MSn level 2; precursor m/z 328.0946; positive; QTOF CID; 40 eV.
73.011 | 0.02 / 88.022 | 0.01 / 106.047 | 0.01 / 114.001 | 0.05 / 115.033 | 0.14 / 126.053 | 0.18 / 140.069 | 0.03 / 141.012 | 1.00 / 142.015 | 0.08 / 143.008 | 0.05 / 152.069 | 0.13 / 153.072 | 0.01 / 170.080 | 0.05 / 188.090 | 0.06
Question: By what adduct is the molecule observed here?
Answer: [M+H]+
Question: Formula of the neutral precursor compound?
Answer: C11H16F3N3O3S
Question: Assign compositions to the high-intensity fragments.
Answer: 141.012 C5H5N2OS+, 126.053 C4H7F3N+, 115.033 C4H7N2S+
Question: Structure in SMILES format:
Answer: Cc1csc(NC(=O)N(CCC(F)(F)F)CC(O)CO)n1
